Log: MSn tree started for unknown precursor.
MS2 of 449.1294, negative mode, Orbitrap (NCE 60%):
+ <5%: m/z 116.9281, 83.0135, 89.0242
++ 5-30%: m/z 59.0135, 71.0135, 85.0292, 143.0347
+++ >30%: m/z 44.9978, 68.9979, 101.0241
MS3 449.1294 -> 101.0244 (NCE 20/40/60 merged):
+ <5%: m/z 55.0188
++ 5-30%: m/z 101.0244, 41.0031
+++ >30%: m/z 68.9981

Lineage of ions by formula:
C18H25O13- -(C14H20O10)-> C4H5O3-
- By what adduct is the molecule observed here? [M+HCOO]-
- Formula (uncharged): C17H24O11
- Chemotaxonomic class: Terpene glycosides
- NP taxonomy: Terpenoids / Monoterpenoids / Iridoids monoterpenoids
- Putative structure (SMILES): COC(=O)C1=COC(OC2OC(CO)C(O)C(O)C2O)C2C(CO)=CCC12O
- Title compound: Theviridoside
- Family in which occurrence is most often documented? Apocynaceae
